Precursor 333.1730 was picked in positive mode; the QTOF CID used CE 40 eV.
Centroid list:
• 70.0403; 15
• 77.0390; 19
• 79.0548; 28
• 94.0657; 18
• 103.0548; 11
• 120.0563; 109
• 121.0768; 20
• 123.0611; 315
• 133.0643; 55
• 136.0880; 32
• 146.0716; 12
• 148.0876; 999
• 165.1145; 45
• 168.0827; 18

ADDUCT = [M+H]+
NEUTRAL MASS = 332.1649
PRECURSOR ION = C17H22FN4O2+
FRAGMENTS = 133.0643 C9H9O+; 123.0611 C8H8F+
FORMULA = C17H21FN4O2
RDBE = 9
GROUPS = amide, alcohol, benzene ring, aryl fluoride
SMILES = Cc1ccc(F)c(CC(=O)NCC2CC(c3nnc[nH]3)CC2O)c1
